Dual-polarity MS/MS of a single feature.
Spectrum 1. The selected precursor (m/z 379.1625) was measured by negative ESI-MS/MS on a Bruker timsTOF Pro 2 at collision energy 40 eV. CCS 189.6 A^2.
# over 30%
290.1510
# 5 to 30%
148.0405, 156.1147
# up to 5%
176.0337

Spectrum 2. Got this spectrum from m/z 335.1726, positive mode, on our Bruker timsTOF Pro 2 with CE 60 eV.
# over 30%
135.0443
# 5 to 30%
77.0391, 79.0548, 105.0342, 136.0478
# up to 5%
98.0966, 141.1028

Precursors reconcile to 334.1643 from 379.1625 as [M+HCOO]-; 334.1653 from 335.1726 as [M+H]+.
1. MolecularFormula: C16H22N4O4
2. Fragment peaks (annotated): from the [M+HCOO]- precursor, 290.1510 C15H20N3O3-, 176.0337 C9H6NO3-, 156.1147 C7H14N3O-, 148.0405 C8H6NO2-
3. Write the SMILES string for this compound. NC(=O)NCC1CCCN(C(=O)NCc2ccc3c(c2)OCO3)C1
